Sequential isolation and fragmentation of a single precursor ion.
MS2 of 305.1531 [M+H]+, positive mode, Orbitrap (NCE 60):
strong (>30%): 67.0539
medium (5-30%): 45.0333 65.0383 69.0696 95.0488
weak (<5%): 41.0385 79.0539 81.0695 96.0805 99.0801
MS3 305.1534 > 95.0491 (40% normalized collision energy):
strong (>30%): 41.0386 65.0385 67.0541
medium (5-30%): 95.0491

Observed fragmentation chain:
C13H25N2O4S+ -(C7H18N2O3S)-> C6H7O+
{"formula": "C13H24N2O4S", "smiles": "COCC1(C(=O)N2CC(C)C(CS(N)(=O)=O)C2)CCC1", "name": "rac-[(3R,4R)-1-[1-(methoxymethyl)cyclobutanecarbonyl]-4-methylpyrrolidin-3-yl]methanesulfonamide"}
